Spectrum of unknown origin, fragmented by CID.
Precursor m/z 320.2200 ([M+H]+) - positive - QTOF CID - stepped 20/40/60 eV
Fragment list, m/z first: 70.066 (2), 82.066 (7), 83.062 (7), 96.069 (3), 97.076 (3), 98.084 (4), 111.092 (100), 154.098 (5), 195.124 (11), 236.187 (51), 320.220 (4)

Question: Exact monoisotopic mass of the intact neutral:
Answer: 319.2121
Question: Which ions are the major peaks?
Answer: 236.187 C12H22N5+; 195.124 C9H15N4O+; 111.092 C6H11N2+
Question: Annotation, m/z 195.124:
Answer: C9H15N4O+
Question: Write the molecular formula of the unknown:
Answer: C15H25N7O
Question: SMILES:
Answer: Cc1noc(C2CN(Cc3ncnn3CC(C)C)CCN2C)n1
